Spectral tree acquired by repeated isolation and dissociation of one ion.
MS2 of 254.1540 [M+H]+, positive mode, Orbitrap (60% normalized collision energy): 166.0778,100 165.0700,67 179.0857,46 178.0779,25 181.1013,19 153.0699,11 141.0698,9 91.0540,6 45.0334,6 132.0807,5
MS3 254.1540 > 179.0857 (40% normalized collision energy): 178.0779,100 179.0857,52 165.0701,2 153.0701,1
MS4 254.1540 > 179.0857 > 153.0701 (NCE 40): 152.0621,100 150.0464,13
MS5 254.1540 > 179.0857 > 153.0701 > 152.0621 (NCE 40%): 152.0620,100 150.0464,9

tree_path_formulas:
C17H20NO+ -(C3H9NO)-> C14H11+ -(C2H2)-> C12H9+ -(H)-> C12H8+
Question: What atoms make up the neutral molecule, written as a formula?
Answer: C17H19NO
Question: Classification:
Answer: Amines
Question: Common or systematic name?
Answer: Nefopam
Question: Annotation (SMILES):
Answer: CN1CCOC(c2ccccc2)c2ccccc2C1
